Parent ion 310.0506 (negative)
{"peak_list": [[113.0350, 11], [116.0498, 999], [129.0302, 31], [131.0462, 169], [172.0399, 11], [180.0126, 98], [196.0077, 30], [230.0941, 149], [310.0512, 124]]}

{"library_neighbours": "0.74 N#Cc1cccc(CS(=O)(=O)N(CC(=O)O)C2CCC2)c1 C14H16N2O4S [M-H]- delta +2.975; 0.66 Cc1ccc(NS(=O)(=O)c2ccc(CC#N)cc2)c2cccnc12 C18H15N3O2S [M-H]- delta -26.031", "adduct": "[M-H]-", "neutral_mass": "311.0576", "formula": "C12H13N3O5S", "rdbe": "8", "groups": "carboxylic acid; amide; nitrile; sulfonamide; benzene ring", "smiles": "c1(CS(=O)(=O)NCC(=O)NCC(=O)O)ccc(C#N)cc1", "instrument": "Bruker timsTOF Pro 2", "collision_energy": "20 eV", "ccs": "166.8"}
